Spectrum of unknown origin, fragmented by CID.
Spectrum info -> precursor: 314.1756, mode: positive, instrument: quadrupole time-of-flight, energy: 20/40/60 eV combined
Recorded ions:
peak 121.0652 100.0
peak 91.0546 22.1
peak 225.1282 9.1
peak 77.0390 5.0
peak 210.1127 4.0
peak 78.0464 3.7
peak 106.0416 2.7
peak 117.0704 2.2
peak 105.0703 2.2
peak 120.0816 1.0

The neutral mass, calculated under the [M+H]+ assumption, is 314.1756 - 1.0073 = 313.1683 Da.
My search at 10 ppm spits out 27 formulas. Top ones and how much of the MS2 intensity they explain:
C19H23NO3 +1.7 ppm, 99%
C14H24ClN5O +4.4 ppm, 99%
C13H24N5O2P +5.0 ppm, 100%
C12H20FN7O2 +6.6 ppm, 97%
Tied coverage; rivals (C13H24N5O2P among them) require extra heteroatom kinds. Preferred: C19H23NO3, +1.7 ppm, RDBE 9.
Assign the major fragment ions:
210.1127 C11H16NO3+, loss of C8H8
121.0652 C8H9O+, loss of C11H15NO2
91.0546 C7H7+, loss of C12H17NO3; benzyl/tropylium
78.0464 C6H6+, loss of C13H18NO3
77.0390 C6H5+, loss of C13H19NO3; phenyl
Conclusion: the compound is c1ccc(COC(C)C(=O)NC(C)c2ccccc2)cc1OC, formula C19H23NO3.
The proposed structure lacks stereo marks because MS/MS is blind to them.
